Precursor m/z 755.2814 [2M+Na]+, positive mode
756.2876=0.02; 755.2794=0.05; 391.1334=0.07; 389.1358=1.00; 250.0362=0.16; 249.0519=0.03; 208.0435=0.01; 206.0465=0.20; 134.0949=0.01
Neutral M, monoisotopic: 366.1459. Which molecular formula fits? C17H23ClN4O3. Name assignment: 1-[5-chloro-2-(pyrrolidin-1-yl)pyrimidine-4-amido]-4-methylcyclohexane-1-carboxylic acid. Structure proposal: CC1CCC(NC(=O)c2nc(N3CCCC3)ncc2Cl)(C(=O)O)CC1. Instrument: Bruker timsTOF Pro 2. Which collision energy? 20/40/60 eV combined. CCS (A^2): 280.8.
